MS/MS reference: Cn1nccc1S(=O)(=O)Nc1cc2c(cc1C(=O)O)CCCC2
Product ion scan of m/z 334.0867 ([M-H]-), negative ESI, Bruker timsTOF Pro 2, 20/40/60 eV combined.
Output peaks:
334.088 1.000 / 290.098 0.562 / 262.066 0.024 / 226.136 0.082 / 211.111 0.057 / 210.104 0.104 / 146.097 0.029 / 145.090 0.052 / 81.046 0.023
CCS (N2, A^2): 174.1
